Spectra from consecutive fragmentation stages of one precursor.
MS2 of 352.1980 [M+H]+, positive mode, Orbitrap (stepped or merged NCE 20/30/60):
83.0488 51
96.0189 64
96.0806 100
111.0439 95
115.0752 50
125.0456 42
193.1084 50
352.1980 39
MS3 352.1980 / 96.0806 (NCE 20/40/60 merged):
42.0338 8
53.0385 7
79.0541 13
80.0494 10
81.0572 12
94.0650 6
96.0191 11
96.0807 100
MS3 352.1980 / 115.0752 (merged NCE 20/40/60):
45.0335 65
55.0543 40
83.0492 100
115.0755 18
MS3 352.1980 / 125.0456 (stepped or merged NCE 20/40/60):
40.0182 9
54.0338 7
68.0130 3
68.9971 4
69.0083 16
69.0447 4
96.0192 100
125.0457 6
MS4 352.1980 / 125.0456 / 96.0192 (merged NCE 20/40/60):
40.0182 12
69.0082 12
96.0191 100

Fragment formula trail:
C16H26N5O4+, minus C10H16N4O4 gives C6H10N+
C16H26N5O4+, minus C10H15N5O2 gives C6H11O2+
C16H26N5O4+, minus C12H21NO3 gives C4H5N4O+, minus CH3N gives C3H2N3O+
{"formula": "C16H25N5O4", "smiles": "COC1(C(=O)NC2CCN(C(=O)c3cn[nH]n3)C(C)C2)CCCOC1"}
